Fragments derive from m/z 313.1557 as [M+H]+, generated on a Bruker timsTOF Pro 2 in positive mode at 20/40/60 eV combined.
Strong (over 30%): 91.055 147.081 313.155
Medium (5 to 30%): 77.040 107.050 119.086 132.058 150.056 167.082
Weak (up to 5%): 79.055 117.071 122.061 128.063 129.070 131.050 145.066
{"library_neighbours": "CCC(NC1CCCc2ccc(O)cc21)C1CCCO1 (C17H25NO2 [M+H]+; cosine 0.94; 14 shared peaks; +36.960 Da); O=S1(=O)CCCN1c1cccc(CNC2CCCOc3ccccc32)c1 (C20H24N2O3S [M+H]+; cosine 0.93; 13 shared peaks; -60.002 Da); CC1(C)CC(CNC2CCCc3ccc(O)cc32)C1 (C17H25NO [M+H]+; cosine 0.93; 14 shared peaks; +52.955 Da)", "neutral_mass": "312.1474", "formula": "C18H20N2O3", "diagnostic_ions": "91.055 = benzyl/tropylium, 77.040 = phenyl", "rdbe": "10", "smiles": "O=C(NC1CCc2ccccc2OC1)c1noc2c1CCCC2"}
